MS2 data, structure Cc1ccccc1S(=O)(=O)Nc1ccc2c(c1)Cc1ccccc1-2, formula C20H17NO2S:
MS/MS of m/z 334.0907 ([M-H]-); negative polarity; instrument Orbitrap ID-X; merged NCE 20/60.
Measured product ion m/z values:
over 30%: [334.091 [C20H16NO2S-]]
5 to 30%: [137.006 [C7H5OS-] 155.017 [C7H7O2S-] 179.074 [C13H9N-] 180.082 [C13H10N-] 270.129]
up to 5%: [63.962 [O2S-] 107.050 165.071 [C13H9-] 268.113]
